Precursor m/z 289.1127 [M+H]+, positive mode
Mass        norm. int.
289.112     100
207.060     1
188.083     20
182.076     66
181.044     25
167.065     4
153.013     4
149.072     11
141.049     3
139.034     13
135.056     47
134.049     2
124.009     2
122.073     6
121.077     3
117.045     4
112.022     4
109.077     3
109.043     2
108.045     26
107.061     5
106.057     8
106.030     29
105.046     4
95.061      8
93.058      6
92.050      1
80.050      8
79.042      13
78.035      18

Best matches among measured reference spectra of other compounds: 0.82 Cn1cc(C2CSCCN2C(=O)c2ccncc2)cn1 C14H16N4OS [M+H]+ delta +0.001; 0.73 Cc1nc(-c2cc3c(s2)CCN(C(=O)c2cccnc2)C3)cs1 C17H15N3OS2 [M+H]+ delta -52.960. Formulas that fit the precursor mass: C9H19F2N2O4P (+1.3 ppm), C6H18ClFN8S (+2.3 ppm), C19H13FN2 (-3.0 ppm), C14H16N4OS (+3.3 ppm), C6H12F4N8O (-5.5 ppm); 35 CHNOPSFCl formulas within 10 ppm. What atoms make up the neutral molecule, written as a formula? C14H16N4OS. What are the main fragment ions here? 182.076 C8H12N3S+; 181.044 C8H9N2OS+; 139.034 C6H7N2S+; 135.056 C7H7N2O+; 108.045 C6H6NO+; 106.030 C6H4NO+; 79.042 C5H5N+; 78.035 C5H4N+. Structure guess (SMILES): Cn1cc(C2CSCCN2C(=O)c2cccnc2)cn1. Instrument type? Bruker timsTOF Pro 2. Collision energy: 20/40/60 eV combined.
